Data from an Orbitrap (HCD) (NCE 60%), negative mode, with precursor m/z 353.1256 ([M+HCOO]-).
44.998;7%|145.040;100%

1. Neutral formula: C17H16N4O2
2. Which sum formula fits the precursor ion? C18H17N4O4-
3. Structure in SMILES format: n1(CCCNC(=O)c2ccncc2)cnc2ccccc2c1=O
